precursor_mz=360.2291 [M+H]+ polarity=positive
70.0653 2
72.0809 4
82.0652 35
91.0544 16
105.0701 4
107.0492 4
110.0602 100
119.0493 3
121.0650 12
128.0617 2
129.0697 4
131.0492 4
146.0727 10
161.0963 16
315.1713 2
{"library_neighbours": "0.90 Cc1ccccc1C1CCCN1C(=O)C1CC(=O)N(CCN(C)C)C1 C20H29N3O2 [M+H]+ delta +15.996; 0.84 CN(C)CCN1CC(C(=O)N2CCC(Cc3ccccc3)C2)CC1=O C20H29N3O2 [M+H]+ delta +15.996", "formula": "C20H29N3O3", "diagnostic_ions": "91.0544 = benzyl/tropylium; 70.0653 = pyrrolinium (proline/pyrrolidine immonium)", "smiles": "COc1ccccc1C1CCCN1C(=O)C1CC(=O)N(CCN(C)C)C1", "name": "1-[2-(dimethylamino)ethyl]-4-[2-(2-methoxyphenyl)pyrrolidine-1-carbonyl]pyrrolidin-2-one", "instrument": "Bruker timsTOF Pro 2", "collision_energy": "60 eV", "ccs": "187.6"}
